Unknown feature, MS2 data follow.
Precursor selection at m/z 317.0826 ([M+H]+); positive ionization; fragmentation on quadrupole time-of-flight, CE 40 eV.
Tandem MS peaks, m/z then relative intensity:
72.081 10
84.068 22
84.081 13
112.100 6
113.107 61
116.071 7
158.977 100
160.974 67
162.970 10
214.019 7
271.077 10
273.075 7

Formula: C14H18Cl2N2O2
Groups: carboxylic acid; tertiary amine; benzene ring; piperazine; aryl chloride
Name: 2-{4-[(2,3-dichlorophenyl)methyl]piperazin-1-yl}propanoic acid
Smiles: CC(C(=O)O)N1CCN(Cc2cccc(Cl)c2Cl)CC1
